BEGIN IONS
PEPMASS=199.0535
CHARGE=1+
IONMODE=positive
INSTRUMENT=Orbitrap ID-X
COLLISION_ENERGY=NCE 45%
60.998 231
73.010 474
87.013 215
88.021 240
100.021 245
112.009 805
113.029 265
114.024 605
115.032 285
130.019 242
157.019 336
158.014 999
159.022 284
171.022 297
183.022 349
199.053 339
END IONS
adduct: [M+H]+
formula: C8H10N2O2S
smiles: Cc1nc(NC2CC2)sc1C(=O)O
name: 2-(cyclopropylamino)-4-methyl-1,3-thiazole-5-carboxylic acid
